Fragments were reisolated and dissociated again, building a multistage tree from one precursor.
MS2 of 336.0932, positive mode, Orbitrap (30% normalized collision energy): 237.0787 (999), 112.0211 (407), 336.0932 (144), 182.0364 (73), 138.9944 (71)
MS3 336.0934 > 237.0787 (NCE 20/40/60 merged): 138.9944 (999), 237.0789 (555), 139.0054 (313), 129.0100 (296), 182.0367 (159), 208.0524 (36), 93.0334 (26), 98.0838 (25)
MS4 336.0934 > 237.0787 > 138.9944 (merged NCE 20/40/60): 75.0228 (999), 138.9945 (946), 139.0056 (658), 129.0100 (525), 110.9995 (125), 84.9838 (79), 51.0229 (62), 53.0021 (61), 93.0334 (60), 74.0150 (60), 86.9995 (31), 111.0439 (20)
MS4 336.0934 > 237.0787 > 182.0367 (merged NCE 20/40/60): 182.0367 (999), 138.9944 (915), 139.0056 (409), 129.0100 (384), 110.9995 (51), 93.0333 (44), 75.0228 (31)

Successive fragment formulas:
C16H19ClN3OS+ -(C4H5NS)-> C12H14ClN2O+ -(C5H10N2)-> C7H4ClO+
C16H19ClN3OS+ -(C4H5NS)-> C12H14ClN2O+ -(C3H5N)-> C9H9ClNO+
ADDUCT	[M+H]+
FORMULA	C16H18ClN3OS
SMILES	Cc1csc(CN2CCN(C(=O)c3cccc(Cl)c3)CC2)n1
